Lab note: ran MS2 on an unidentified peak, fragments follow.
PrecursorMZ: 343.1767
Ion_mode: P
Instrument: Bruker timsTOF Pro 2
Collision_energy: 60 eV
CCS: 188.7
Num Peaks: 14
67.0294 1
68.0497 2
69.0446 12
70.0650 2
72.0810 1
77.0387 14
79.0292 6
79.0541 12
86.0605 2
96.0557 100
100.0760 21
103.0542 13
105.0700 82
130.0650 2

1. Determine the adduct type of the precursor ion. [M+H]+
2. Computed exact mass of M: 342.1692
3. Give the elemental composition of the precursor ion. C18H23N4O3+
4. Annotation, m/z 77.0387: C6H5+
5. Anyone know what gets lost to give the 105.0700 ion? C10H14N4O3
6. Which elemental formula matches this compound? C18H22N4O3
7. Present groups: amide; benzene ring; morpholine; pyrazole
8. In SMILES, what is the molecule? c1(NC(=O)Cc2ccccc2C)ccn(CC(=O)N2CCOCC2)n1
